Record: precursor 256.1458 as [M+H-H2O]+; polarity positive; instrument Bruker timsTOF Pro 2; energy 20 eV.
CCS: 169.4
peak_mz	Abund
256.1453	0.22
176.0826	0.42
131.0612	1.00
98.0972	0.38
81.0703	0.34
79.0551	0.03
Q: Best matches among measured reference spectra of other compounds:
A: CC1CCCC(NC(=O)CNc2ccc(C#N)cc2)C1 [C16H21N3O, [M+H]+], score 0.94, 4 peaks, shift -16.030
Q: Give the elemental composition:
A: C15H19N3O2
Q: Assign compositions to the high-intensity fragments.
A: 176.0826 C9H10N3O+; 131.0612 C8H7N2+; 98.0972 C6H12N+; 81.0703 C6H9+; 79.0551 C6H7+
Q: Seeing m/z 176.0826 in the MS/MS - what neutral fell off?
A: C6H8
Q: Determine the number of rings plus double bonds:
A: 8
Q: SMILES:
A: N#Cc1ccc(NCC(=O)NCC2(O)CCCC2)cc1
Q: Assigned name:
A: 2-[(4-cyanophenyl)amino]-N-[(1-hydroxycyclopentyl)methyl]acetamide
